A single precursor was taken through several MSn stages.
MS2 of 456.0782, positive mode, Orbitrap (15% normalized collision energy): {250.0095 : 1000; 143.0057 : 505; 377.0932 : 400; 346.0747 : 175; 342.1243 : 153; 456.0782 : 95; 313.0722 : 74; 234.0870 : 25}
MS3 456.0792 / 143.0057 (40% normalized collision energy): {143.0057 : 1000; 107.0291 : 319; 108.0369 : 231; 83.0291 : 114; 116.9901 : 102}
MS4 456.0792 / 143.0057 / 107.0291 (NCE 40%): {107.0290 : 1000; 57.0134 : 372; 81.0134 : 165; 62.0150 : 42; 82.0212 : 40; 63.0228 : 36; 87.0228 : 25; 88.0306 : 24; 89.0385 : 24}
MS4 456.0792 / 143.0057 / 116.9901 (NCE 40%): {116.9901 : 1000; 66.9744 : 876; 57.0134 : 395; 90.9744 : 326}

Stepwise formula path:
C19H20ClFN3O5S+, minus C12H15N3O5S gives C7H5ClF+, minus ClH gives C7H4F+
C19H20ClFN3O5S+, minus C12H15N3O5S gives C7H5ClF+, minus C2H2 gives C5H3ClF+
1. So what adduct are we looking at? [M+H]+
2. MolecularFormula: C19H19ClFN3O5S
3. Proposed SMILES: COc1ccc(OC)c(-c2noc(CN(Cc3c(F)cccc3Cl)S(C)(=O)=O)n2)c1
